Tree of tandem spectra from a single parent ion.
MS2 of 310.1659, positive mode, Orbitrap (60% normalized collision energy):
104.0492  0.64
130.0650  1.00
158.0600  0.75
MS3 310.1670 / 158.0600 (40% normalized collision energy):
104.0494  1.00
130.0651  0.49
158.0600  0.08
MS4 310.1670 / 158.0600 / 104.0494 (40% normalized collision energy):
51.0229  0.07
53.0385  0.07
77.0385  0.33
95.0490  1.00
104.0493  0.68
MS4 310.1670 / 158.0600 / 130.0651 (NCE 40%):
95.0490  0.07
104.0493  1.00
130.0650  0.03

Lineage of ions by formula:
C17H20N5O+, minus C7H12N4 gives C10H8NO+, minus C3H2O gives C7H6N+
C17H20N5O+, minus C7H12N4 gives C10H8NO+, minus CO gives C9H8N+
Adduct: [M+H]+
Formula: C17H19N5O
Smiles: c1ccc(-c2ncc(CN3CCCC(n4cncn4)C3)o2)cc1
